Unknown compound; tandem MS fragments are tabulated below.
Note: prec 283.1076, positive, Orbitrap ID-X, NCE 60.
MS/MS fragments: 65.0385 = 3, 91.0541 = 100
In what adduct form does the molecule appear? [M+H]+
Monoisotopic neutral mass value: 282.1004
Precursor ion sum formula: C16H15N2O3+
Assign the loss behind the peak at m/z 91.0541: C9H8N2O3
What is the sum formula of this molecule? C16H14N2O3
DBE: 11
Q: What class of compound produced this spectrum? Benzopyrazoles / Indazoles
Assigned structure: O=C(O)COc1nn(Cc2ccccc2)c2ccccc12
Library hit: bendazac
